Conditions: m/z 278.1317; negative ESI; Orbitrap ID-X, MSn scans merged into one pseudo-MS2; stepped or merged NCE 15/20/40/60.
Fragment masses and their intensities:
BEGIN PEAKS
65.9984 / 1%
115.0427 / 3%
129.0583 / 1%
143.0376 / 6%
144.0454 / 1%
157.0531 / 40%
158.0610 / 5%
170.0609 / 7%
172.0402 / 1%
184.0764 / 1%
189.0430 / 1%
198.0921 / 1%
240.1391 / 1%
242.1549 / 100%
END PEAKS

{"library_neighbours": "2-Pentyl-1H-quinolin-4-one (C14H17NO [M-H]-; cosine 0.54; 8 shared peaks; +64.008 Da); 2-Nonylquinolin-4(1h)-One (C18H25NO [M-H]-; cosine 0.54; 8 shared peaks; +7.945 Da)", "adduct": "[M+Cl]-", "formula": "C16H21NO", "fragments": "242.1549 C16H20NO-; 170.0609 C11H8NO-; 157.0531 C10H7NO-", "groups": "benzene ring, pyridine", "smiles": "CCCCCCCc1cc(=O)c2ccccc2[nH]1", "name": "2-heptylquinolin-4(1H)-one", "reported_from": "Ruta graveolens, Pseudomonas aeruginosa"}
